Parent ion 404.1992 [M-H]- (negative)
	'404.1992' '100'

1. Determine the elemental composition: C21H28FN3O4
2. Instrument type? Orbitrap ID-X
3. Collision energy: NCE 20%
